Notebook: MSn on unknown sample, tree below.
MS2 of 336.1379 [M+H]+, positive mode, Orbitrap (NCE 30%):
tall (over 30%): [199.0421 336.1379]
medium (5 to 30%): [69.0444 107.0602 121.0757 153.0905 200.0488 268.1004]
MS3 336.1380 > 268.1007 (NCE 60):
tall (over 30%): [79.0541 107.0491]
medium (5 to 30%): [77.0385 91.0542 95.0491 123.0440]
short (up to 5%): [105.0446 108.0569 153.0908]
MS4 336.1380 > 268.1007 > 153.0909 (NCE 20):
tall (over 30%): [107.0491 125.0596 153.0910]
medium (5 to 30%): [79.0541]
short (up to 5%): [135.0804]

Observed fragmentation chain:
C16H22N3O3S+ -(C3H4N2)-> C13H18NO3S+
1. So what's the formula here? C16H21N3O3S
2. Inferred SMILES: c1(S(=O)(=O)N2CCCC2c2ncc[nH]2)ccc(OCC)cc1C
